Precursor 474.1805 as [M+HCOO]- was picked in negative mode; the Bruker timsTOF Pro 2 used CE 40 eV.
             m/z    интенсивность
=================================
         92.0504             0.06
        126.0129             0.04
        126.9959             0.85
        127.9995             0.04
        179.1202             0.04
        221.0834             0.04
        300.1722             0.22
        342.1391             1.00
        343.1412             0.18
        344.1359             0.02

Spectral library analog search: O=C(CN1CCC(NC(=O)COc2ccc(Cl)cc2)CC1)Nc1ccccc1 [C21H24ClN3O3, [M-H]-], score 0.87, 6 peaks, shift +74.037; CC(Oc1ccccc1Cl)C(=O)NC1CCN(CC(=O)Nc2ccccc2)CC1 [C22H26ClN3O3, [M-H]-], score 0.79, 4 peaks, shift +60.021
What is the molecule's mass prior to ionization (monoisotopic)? 429.1819
Which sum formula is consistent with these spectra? C23H28ClN3O3
Propose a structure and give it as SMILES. CC(C)(Oc1ccc(Cl)cc1)C(=O)NC1CCN(CC(=O)Nc2ccccc2)CC1
